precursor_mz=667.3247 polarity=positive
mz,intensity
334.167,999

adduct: [2M+H]+
formula: C19H19N5O
instrument: Bruker timsTOF Pro 2
collision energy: 40 eV
ccs: 247.7
